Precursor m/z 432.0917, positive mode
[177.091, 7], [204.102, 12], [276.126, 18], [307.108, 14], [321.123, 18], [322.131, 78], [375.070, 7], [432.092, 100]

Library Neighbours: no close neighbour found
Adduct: [M+H]+
Neutral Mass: 431.0845
Formula: C20H22BrN3O3
Precursor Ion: C20H23BrN3O3+
Fragments: 322.131 C19H18N2O3+, 321.123 C19H17N2O3+, 307.108 C18H15N2O3+, 276.126 C18H16N2O+, 204.102 C12H14NO2+
Groups: methoxy; urea; benzene ring; aryl bromide
Smiles: c1(OC)cc2c(cc1OC)CC(C)N(C(=O)NC)N=C2c1ccc(Br)cc1
Instrument: Orbitrap ID-X
Collision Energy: 20% (normalized)
